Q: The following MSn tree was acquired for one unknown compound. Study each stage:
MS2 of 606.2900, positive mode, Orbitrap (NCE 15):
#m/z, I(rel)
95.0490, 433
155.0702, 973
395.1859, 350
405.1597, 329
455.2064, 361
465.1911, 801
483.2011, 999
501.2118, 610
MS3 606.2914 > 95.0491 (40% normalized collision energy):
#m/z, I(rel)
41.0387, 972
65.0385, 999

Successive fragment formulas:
C31H44NO11+ -(C25H37NO10)-> C6H7O+
Q: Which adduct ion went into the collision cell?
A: [M+NH4]+
Q: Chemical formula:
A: C31H40O11
Q: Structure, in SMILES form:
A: OC(C(=O)OC)C1C(C)(C)C(OC(=O)C(C)C)C2(O)C(=O)C1(C)C1CCC3(C)C(c4ccoc4)OC(=O)CC3C13OC23
